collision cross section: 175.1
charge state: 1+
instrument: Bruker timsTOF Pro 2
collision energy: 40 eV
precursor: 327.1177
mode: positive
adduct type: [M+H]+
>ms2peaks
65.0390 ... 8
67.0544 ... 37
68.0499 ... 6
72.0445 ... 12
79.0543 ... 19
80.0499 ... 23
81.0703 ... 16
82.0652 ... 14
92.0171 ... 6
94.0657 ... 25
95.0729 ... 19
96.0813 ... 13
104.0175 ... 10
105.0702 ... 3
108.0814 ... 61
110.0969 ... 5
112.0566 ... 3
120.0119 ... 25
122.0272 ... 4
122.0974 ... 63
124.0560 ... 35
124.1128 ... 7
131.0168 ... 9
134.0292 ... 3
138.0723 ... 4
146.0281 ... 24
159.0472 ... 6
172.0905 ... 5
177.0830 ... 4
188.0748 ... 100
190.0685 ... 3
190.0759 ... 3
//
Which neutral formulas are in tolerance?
C8H19FN8OS2 (-0.9 ppm), C15H19FN2O3S (+1.2 ppm), C15H14N6O3 (-7.1 ppm); 65 CHNOPSFCl formulas within 10 ppm
Top-ranked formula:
C15H19FN2O3S
In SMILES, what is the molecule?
O=C(CN1CCS(=O)(=O)CC1C1CC1)Nc1cccc(F)c1
